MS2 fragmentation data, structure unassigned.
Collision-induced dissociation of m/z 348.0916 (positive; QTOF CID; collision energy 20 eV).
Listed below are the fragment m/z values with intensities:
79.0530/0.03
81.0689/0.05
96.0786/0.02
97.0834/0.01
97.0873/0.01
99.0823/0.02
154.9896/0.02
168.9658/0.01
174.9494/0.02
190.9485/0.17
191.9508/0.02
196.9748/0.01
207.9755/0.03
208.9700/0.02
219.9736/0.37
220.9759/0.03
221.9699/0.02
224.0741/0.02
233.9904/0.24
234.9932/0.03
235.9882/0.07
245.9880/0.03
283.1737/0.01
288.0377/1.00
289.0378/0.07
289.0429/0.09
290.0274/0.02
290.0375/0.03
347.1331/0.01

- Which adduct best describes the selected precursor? [M+H]+
- Mass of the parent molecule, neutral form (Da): 347.0861
- Which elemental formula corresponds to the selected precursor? C14H22NO5S2+
- Exercise: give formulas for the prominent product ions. 81.0689 C6H9+
- Determine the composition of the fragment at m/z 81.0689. C6H9+
- Loss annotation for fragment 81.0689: C8H13NO5S2
- Formula: C14H21NO5S2
- Calc. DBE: 5
- Structural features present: carboxylic acid, sulfonamide, piperidine, thiophene
- Translate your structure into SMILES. CC(C)OC1CCN(S(=O)(=O)c2csc(C(=O)O)c2)C(C)C1
